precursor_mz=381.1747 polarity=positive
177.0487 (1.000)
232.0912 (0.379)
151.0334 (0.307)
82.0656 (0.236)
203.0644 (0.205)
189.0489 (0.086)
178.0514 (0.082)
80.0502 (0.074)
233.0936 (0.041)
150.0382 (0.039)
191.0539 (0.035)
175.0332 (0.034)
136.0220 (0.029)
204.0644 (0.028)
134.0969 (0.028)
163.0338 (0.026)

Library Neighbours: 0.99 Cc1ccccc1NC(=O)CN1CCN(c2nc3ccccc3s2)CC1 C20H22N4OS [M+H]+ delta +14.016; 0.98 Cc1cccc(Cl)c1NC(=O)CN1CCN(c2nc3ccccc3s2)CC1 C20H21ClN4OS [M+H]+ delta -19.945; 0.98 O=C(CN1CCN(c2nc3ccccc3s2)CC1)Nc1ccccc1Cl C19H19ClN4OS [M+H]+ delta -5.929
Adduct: [M+H]+
Neutral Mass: 380.1671
Candidate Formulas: C21H24N4OS (+0.9 ppm), C9H24F3N8O3P (+3.5 ppm), C15H29ClN4O3S (+6.7 ppm), C18H20N8O2 (-9.2 ppm); 86 CHNOPSFCl formulas within 10 ppm
Formula: C21H24N4OS
Smiles: c12ccccc1nc(N1CCN(CC(=O)Nc3c(C)cccc3C)CC1)s2
Instrument: Bruker timsTOF Pro 2
Collision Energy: 40 eV
Ccs: 197.1
